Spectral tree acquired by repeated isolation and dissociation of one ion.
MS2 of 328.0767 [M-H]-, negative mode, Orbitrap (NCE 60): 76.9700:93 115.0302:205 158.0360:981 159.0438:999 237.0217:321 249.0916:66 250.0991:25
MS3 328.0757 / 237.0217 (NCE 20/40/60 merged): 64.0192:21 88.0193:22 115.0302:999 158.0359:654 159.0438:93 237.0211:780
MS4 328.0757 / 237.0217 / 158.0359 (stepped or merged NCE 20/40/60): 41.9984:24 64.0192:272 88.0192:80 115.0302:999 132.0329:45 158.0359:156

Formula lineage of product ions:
C16H14N3O3S-, minus C7H7 gives C9H7N3O3S-, minus CH3O2S gives C8H4N3O-
FORMULA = C16H15N3O3S
SMILES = CS(=O)(=O)Nc1ccc2ncn(Cc3ccccc3)c(=O)c2c1
